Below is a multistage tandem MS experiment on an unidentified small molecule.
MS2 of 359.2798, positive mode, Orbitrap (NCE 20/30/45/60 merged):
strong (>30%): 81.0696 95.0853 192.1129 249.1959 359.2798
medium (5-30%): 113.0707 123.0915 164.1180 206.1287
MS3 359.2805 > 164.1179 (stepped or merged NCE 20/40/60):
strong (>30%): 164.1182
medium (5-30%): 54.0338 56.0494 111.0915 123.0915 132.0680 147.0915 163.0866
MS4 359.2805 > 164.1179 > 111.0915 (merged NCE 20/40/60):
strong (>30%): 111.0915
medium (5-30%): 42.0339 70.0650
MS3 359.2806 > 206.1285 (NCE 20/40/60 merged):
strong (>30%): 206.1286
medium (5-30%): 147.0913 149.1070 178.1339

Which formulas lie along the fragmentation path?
C21H35N4O+ -(C12H21NO)-> C9H14N3+ -(C3H3N)-> C6H11N2+
C21H35N4O+ -(C10H19N)-> C11H16N3O+
Question: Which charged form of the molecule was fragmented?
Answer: [M+H]+
Question: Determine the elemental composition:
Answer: C21H34N4O
Question: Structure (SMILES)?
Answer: C1CCCC12CCC(NC1CC(=O)N(C)C1c1c(C)nn(C)c1C)CC2
